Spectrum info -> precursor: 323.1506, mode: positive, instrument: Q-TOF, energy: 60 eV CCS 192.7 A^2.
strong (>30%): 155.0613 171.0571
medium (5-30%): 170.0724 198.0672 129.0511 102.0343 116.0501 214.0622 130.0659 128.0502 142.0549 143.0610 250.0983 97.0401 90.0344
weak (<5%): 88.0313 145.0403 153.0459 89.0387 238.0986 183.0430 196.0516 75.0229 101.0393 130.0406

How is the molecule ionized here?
[M+H]+
Give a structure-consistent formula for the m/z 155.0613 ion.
C10H7N2+
Give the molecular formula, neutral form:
C18H18N4O2
Best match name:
2-{4-[5-(2-cyclopropylpropan-2-yl)-1,2,4-oxadiazol-3-yl]phenoxy}pyrimidine
Give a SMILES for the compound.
CC(C)(c1nc(-c2ccc(Oc3ncccn3)cc2)no1)C1CC1
